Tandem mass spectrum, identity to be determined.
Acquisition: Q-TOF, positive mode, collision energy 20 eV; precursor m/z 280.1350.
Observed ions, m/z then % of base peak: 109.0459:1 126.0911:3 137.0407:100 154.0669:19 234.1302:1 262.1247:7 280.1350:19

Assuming [M+H]+, what neutral mass results? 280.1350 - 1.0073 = 279.1277 Da.
At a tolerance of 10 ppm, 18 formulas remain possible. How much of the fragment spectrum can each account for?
C15H18FNO3 +2.3 ppm, 100%
C18H17NO2 +6.4 ppm, 99%
C8H15F2N7O2 +7.9 ppm, 100%
Tied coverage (C15H18FNO3 / C8H15F2N7O2). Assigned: C15H18FNO3 | +2.3 ppm | RDBE 7
Peak-by-peak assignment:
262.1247 C15H17FNO2+, loss of water (H2O)
154.0669 C8H9FNO+, loss of C7H10O2
137.0407 C8H6FO+, loss of C7H13NO2
126.0911 C7H12NO+, loss of C8H7FO2
Q: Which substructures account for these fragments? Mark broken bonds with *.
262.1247 *C(=O)C1CCC(NC(=O)c2cc(C)ccc2F)CC1
154.0669 *NC(=O)c1cc(C)ccc1F
137.0407 *C(=O)c1cc(C)ccc1F
Annotation: Cc1ccc(F)c(C(=O)NC2CCC(C(=O)O)CC2)c1, C15H18FNO3
